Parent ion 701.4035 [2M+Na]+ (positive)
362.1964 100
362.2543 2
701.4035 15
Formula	C19H25N5O
Instrument	Bruker timsTOF Pro 2
Collision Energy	20 eV
Ccs	267.3
